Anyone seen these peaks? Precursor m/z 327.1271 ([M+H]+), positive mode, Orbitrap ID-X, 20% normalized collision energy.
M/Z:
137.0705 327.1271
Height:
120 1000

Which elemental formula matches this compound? C17H18N4OS. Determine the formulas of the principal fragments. 137.0705 C7H9N2O+. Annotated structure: Cc1nn(C)c(C)c1C(=O)NCc1cncc(-c2cccs2)c1.
